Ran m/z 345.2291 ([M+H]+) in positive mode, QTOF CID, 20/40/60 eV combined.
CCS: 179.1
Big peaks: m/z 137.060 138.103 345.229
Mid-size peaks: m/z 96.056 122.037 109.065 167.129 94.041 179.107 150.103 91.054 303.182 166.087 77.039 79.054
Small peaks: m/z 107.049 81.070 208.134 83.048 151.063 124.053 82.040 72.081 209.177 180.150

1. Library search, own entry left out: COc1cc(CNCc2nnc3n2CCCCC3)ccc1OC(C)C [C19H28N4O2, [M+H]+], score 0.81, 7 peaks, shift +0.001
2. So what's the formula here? C19H28N4O2
3. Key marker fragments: 91.054 = benzyl/tropylium, 77.039 = phenyl
4. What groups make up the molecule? methoxy; secondary amine; benzene ring
5. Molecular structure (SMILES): COc1cccc(CNCc2nnc3n2CCCCC3)c1OC(C)C
